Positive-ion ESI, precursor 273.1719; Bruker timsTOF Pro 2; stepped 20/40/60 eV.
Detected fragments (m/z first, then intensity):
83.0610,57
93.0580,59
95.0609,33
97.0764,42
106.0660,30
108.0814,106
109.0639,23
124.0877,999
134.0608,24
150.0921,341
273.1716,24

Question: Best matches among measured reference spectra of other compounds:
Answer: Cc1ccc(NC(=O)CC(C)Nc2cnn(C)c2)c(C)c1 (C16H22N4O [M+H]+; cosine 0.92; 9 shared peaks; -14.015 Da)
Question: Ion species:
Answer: [M+H]+
Question: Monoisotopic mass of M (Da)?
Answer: 272.1637
Question: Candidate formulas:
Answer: C12H21FN4O2 (-0.8 ppm), C15H20N4O (+3.4 ppm), C8H17FN10 (+9.0 ppm); 11 CHNOPSFCl formulas within 10 ppm
Question: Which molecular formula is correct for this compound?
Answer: C15H20N4O
Question: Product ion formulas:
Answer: 150.0921 C9H12NO+, 124.0877 C6H10N3+, 108.0814 C7H10N+, 97.0764 C5H9N2+, 95.0609 C5H7N2+, 93.0580 C6H7N+, 83.0610 C4H7N2+
Question: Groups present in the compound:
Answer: amide, benzene ring, pyrazole
Question: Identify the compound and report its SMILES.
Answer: CC(CC(=O)N(C)c1ccccc1)Nc1cnn(C)c1
